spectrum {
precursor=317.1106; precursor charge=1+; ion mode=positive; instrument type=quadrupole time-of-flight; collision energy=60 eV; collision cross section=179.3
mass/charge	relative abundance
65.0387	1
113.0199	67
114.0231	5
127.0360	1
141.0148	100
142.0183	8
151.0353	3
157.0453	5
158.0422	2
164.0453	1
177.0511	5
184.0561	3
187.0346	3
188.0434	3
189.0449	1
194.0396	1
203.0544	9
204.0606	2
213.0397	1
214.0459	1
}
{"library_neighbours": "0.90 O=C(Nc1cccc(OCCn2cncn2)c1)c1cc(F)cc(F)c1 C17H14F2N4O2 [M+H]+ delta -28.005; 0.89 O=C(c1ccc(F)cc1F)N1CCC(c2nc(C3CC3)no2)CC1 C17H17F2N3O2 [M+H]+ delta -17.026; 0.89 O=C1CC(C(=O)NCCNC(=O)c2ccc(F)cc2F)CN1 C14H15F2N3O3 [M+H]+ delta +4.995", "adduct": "[M+H]+", "formula": "C17H14F2N2O2", "fragments": "203.0544 C12H7F2N+, 184.0561 C12H7FN+, 141.0148 C7H3F2O+, 113.0199 C6H3F2+", "groups": "amide; benzene ring; aryl fluoride", "smiles": "O=C(Nc1cccc(C(=O)NC2CC2)c1)c1cc(F)cc(F)c1"}
